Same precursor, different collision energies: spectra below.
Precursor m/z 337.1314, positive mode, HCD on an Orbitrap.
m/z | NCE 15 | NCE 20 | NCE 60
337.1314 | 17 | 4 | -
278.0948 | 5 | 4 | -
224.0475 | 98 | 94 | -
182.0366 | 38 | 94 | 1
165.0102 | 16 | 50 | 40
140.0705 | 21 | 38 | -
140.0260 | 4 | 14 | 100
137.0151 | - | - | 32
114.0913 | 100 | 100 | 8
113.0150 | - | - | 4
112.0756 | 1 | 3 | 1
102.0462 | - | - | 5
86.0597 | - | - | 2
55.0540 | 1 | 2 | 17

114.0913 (C6H12NO+) dominates at low energy and 140.0260 (C7H7ClN+) at high energy.
{"adduct": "[M+H]+", "fragments": "224.0475 C11H11ClNO2+, 182.0366 C9H9ClNO+, 165.0102 C9H6ClO+, 140.0705 C7H10NO2+, 140.0260 C7H7ClN+, 137.0151 C8H6Cl+, 114.0913 C6H12NO+, 55.0540 C4H7+", "formula": "C17H21ClN2O3", "smiles": "CC(=O)NC(CC(=O)N1CCOCC12CC2)c1ccc(Cl)cc1"}
